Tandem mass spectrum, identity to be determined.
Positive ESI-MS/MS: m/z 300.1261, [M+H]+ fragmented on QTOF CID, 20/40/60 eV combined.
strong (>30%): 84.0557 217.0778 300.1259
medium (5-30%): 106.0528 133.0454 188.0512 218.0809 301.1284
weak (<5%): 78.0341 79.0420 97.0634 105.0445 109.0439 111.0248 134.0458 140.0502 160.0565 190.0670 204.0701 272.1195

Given [M+H]+, one obtains M = 300.1261 - 1.0073 = 299.1188 Da.
Formula: C15H14FN5O, +2.0 ppm, RDBE 11 (one of 30 candidates at 10 ppm).
Product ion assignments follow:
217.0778 C12H10FN2O+, loss of C3H5N3
188.0512 C11H7FNO+, loss of C4H8N4
109.0439 C7H6F+, loss of C8H9N5O; fluorobenzyl
84.0557 C3H6N3+, loss of C12H9FN2O
Which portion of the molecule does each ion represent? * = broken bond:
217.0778 *CNc1ccc(Oc2ccc(F)cc2)cn1
188.0512 *c1ccc(Oc2ccc(F)cc2)cn1
84.0557 *c1cnnn1C
Structure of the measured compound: 5-(4-fluorophenoxy)-N-[(1-methyl-1H-1,2,3-triazol-5-yl)methyl]pyridin-2-amine, C15H14FN5O, Cn1nncc1CNc1ccc(Oc2ccc(F)cc2)cn1.
